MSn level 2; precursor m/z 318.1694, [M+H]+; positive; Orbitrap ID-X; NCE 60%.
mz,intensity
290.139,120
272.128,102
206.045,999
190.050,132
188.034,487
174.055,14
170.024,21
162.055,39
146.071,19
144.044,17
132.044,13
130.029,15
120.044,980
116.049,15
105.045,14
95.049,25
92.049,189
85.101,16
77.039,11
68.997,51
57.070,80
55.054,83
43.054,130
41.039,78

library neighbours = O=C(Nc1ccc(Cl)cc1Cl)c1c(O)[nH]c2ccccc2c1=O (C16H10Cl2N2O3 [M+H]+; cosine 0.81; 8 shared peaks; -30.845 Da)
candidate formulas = C18H23NO4 (-1.8 ppm), C9H25FN5O4P (-2.2 ppm), C13H23F4NO3 (+2.3 ppm), C9H22F3N7S (+3.7 ppm); 14 CHNOPSFCl formulas within 5 ppm
formula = C18H23NO4
fragments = 290.139 C16H20NO4+; 206.045 C10H8NO4+; 190.050 C10H8NO3+; 188.034 C10H6NO3+; 43.054 C3H7+
neutral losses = C2H4 (ethylene) to 290.139
smiles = CCCCCCn1c(=O)c(C(=O)OCC)c(O)c2ccccc21
